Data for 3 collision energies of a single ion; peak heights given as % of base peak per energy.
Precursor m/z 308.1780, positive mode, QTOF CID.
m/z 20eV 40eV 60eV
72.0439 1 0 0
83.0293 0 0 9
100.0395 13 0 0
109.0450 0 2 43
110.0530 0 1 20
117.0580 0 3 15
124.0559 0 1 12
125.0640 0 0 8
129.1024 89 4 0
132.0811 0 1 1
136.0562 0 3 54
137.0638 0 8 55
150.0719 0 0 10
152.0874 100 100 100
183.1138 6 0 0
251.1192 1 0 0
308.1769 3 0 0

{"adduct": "[M+H]+", "fragments": "152.0874 C9H11FN+; 137.0638 C8H8FN+; 136.0562 C8H7FN+; 129.1024 C6H13N2O+; 124.0559 C7H7FN+; 110.0530 C7H7F+; 109.0450 C7H6F+; 100.0395 C4H6NO2+", "formula": "C16H22FN3O2", "smiles": "Cc1cc(NC(C)C(=O)N(C)CC(=O)NC2CC2)ccc1F"}
